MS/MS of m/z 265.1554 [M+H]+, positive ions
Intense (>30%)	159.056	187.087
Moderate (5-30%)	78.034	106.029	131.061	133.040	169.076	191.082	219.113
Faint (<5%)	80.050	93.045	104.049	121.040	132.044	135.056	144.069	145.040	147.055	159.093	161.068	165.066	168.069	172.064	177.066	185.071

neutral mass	264.1474
candidate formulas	C11H21FN2O4 (-1.6 ppm), C14H20N2O3 (+2.8 ppm), C7H17FN8O2 (+8.6 ppm), C11H24N2O3S (-10.0 ppm); 13 CHNOPSFCl formulas within 10 ppm
formula	C14H20N2O3
smiles	CCOC1CCCN(c2ncccc2C(=O)OC)C1
instrument	Bruker timsTOF Pro 2
collision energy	40 eV
ccs	155.6
